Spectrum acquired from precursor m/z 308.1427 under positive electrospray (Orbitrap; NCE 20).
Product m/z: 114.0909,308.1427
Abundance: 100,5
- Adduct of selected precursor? [M+H]+
- Formula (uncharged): C15H21N3O2S
- Peak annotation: 114.0909 C6H12NO+
- Which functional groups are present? tertiary amine, thioether, benzene ring, morpholine, imidazole
- Structure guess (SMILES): C1CN(CCSc2nc3ccc(OCC)cc3[nH]2)CCO1
- Annotated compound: Fabomotizole
